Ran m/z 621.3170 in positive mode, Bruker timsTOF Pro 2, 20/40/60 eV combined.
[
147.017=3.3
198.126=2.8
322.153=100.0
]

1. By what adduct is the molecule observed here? [2M+Na]+
2. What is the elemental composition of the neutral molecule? C17H21N3O2
3. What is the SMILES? Cc1cc(NC(=O)N2CCc3c(cccc3C(C)C)C2)no1
